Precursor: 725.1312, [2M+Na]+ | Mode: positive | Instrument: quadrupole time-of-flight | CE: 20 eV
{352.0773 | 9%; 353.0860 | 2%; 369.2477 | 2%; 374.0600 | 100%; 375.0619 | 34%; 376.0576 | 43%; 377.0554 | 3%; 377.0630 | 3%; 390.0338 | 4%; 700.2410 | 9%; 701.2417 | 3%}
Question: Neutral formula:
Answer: C17H18ClNO3S
Question: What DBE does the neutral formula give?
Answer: 9
